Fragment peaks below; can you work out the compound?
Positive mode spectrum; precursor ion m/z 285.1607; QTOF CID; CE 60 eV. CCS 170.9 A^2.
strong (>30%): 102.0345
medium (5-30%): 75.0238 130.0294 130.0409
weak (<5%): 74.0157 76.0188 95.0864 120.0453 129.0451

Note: [M+H]+ assumed; M = 285.1607 - 1.0073 = 284.1534 Da.
Got 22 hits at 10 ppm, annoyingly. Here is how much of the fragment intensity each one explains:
C10H20N8S +0.9 ppm, 67%
C17H20N2O2 +3.3 ppm, 100%
C12H21ClN6 +6.3 ppm, 28%
C10H17FN8O +8.8 ppm, 70%
C12H18F2N6 -9.4 ppm, 67%
Top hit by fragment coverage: C17H20N2O2 [+3.3 ppm, RDBE 9]
Which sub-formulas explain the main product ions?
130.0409 C9H6O+, loss of C8H15N2O
130.0294 C8H4NO+, loss of C9H17NO
120.0453 C7H6NO+, loss of C10H15NO
102.0345 C7H4N+, loss of C10H17NO2
75.0238 C6H3+, loss of C11H18N2O2
Cleaved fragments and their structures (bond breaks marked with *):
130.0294 *C(=O)c1cccc(C#N)c1
102.0345 *c1cccc(C#N)c1
75.0238 *c1cccc(*)c1
Annotation: N#Cc1cccc(C(=O)N2CCOCC23CCCCC3)c1, C17H20N2O2
